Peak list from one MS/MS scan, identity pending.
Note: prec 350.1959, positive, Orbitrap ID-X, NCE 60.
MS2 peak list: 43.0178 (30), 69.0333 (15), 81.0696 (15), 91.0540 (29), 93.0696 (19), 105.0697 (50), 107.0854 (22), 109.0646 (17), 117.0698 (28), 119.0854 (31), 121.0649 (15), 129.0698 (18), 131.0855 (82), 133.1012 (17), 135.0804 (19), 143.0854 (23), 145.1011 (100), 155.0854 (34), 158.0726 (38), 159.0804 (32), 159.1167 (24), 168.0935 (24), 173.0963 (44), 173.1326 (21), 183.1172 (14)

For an [M+NH4]+ ion, the uncharged species has mass 350.1959 - 18.0338 = 332.1621 Da.
Candidate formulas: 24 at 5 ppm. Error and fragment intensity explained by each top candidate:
C19H24O5 -0.9 ppm, 100%
C20H25FOS +3.2 ppm, 100%
C20H20N4O -4.9 ppm, 100%
Parsimony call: C19H24O5 (-0.9 ppm, RDBE 8) beats C20H20N4O, which covers the fragments equally but needs more heteroatom kinds.
Diagnostic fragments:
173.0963 C12H13O+, loss of C7H15NO4
159.0804 C11H11O+, loss of C8H17NO4
158.0726 C11H10O+, loss of C8H18NO4
155.0854 C12H11+, loss of C7H17NO5
145.1011 C11H13+, loss of C8H15NO5
131.0855 C10H11+, loss of C9H17NO5
105.0697 C8H9+, loss of C11H19NO5
Compound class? Prenol lipids / Terpene lactones
Assigned: Arnicolide D / C19H24O5 / O1C(=O)C(C)C2C1CC(C)C1C=CC(=O)C1(C)C2OC(=O)C(=C)C
